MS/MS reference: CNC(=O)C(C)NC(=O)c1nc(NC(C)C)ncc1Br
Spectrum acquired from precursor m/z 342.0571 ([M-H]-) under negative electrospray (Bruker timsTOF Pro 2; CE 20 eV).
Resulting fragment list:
78.9193   10 "Br-"; 112.0271   3; 127.0506   100 "C5H7N2O2-"; 213.9983   26 "C7H9BrN3-"; 342.0562   15 "C12H17BrN5O2-"
